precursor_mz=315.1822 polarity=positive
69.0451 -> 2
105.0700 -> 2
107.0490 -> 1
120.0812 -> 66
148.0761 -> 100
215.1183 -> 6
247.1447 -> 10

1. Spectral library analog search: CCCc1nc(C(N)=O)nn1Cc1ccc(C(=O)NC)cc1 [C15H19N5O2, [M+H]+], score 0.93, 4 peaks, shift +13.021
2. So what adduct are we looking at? [M+H]+
3. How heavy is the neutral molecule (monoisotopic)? 314.1743
4. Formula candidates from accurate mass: C17H22N4O2 (+2.1 ppm), C15H27N2O3P (-3.2 ppm), C14H28F2O3S (+7.0 ppm); 28 CHNOPSFCl formulas within 10 ppm
5. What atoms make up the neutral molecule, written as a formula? C17H22N4O2
6. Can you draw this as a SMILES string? CNC(=O)c1ccc(CN2CC(OC)CC2c2ncc[nH]2)cc1
7. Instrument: Bruker timsTOF Pro 2
8. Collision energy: 40 eV
9. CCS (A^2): 173.5
